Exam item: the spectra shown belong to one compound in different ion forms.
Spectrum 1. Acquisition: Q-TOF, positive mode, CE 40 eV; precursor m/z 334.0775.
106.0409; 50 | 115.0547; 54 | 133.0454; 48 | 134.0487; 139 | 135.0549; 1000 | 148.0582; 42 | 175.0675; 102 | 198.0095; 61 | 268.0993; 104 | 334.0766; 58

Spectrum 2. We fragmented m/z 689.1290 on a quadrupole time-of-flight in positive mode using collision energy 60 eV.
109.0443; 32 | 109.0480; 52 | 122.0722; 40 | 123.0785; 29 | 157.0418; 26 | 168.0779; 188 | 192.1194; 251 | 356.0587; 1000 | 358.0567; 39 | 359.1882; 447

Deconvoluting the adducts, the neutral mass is 333.0702 from 334.0775 as [M+H]+, 333.0699 from 689.1290 as [2M+Na]+.
{"formula": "C14H12FN5O2S", "fragments": "from the [M+H]+ precursor, 133.0454 C9H6F+, 115.0547 C9H7+", "smiles": "O=S(=O)(Nc1nc2ncccn2n1)c1ccc(C2CC2)cc1F"}
